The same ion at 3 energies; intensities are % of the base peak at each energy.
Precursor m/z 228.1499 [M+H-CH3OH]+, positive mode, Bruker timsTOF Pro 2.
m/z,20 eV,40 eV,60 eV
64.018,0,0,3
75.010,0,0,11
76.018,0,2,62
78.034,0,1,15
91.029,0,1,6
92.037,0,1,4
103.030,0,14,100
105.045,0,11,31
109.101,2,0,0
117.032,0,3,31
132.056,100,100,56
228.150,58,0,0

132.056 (C7H6N3+) dominates at low energy and 103.030 (C6H3N2+) at high energy.
Question: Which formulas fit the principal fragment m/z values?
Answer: 132.056 C7H6N3+; 117.032 C6H3N3+; 105.045 C6H5N2+; 103.030 C6H3N2+; 78.034 C5H4N+; 76.018 C5H2N+; 75.010 C5HN+
Question: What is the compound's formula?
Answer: C15H21N3O
Question: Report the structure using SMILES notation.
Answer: COCCC1(CNc2ccc(C#N)nc2)CCCC1
